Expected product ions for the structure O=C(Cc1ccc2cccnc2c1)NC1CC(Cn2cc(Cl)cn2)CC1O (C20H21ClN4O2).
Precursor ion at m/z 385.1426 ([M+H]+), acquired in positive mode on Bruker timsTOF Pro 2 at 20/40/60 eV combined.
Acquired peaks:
# HIGH (>30%)
79.0544; 142.0655; 170.0605; 385.1433
# MID (5-30%)
77.0388; 96.0811; 103.0060; 114.0914; 144.0792; 181.0530; 187.0868; 367.1321
# LOW (<5%)
115.0547; 141.0579
Collision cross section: 188.0
